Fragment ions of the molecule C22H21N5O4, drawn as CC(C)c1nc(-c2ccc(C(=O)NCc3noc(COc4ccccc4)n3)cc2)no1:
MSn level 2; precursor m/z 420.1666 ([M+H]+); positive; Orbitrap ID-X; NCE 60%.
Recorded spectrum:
#m/z INTENSITY Annotation
71.0486 4
117.0440 4 C7H5N2+
117.0692 2
118.0281 2 C7H4NO+
145.0389 27
146.0229 22
187.0859 4 C11H11N2O+
215.0810 100 C12H11N2O2+
